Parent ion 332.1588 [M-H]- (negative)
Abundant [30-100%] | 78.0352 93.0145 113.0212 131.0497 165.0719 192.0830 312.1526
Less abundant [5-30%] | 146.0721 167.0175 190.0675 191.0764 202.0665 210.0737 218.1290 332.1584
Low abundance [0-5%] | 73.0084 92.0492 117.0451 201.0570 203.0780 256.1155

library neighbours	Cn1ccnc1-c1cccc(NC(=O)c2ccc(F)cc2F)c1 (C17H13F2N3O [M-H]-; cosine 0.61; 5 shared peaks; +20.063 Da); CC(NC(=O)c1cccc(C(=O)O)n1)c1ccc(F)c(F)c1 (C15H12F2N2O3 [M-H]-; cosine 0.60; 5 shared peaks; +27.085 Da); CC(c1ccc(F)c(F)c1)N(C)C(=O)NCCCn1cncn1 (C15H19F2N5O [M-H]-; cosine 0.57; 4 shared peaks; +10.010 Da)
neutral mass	333.1653
candidate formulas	C13H27N5OS2 (+1.1 ppm), C18H21F2N3O (+2.4 ppm), C11H26F2N3O4P (+9.5 ppm); 32 CHNOPSFCl formulas within 10 ppm
formula	C18H21F2N3O
fragments	312.1526 C18H19FN3O-; 192.0830 C11H11FNO-; 113.0212 C6H3F2-; 93.0145 C6H2F-; 78.0352 C5H4N-
neutral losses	FH (hydrogen fluoride) to 312.1526
smiles	CC(C)C(NC(=O)N(C)Cc1ccncc1)c1ccc(F)cc1F
instrument	Bruker timsTOF Pro 2
collision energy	20/40/60 eV combined
ccs	179.0
